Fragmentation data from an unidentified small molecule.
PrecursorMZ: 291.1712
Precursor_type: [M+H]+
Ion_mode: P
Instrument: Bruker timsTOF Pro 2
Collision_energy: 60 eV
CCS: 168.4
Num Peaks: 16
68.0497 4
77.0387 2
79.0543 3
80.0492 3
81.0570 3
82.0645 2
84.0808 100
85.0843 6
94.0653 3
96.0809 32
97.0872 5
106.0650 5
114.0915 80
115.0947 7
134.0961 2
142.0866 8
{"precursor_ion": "C16H23N2O3+", "diagnostic_ions": "84.0808 = tetrahydropyridinium (piperidine type), 77.0387 = phenyl", "formula": "C16H22N2O3", "rdbe": "7", "groups": "carboxylic acid; amide; tertiary amine; benzene ring; piperidine", "smiles": "CCN(C(=O)CN1CCCCC1C(=O)O)c1ccccc1"}
